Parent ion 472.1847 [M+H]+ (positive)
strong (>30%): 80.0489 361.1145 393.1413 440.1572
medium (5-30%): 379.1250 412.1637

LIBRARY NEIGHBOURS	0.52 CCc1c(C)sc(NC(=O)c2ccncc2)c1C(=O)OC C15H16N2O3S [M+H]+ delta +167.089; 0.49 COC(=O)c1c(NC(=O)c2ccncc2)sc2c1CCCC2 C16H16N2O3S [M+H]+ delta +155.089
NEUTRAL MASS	471.1770
CANDIDATE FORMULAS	C25H24F3N3O3 (+0.9 ppm), C13H33ClF2N7O3PS (+3.1 ppm), C15H31ClF4N5O3P (-3.2 ppm), C20H27F2N5O4S (+4.8 ppm); 126 CHNOPSFCl formulas within 5 ppm
FORMULA	C25H24F3N3O3
FRAGMENTS	440.1572 C24H21F3N3O2+, 412.1637 C23H21F3N3O+, 393.1413 C23H19F2N2O2+, 80.0489 C5H6N+
CLASS	Phenylquinolines
SMILES	COC(=O)C1=C(N)N(c2cccc(C(F)(F)F)c2)C2=C(C(=O)CC(C)(C)C2)C1c1cccnc1
INSTRUMENT	Orbitrap ID-X
COLLISION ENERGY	NCE 45
